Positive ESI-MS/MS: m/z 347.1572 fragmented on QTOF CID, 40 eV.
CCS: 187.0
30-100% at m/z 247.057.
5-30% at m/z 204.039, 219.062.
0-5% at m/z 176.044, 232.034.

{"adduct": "[M+H]+", "precursor_ion": "C19H21F2N2O2+", "fragments": "247.057 C14H9F2O2+; 232.034 C13H6F2O2+; 219.062 C13H9F2O+; 204.039 C12H6F2O+", "formula": "C19H20F2N2O2", "groups": "amide; methoxy; primary amine; benzene ring; pyrrolidine; aryl fluoride", "smiles": "COc1ccc(-c2ccc(C(=O)N3CCC(CN)C3)c(F)c2)c(F)c1"}
